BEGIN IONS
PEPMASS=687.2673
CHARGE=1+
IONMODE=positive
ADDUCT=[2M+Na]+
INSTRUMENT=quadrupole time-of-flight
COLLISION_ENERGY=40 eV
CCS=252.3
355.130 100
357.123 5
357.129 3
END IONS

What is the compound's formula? C17H21ClN4O.
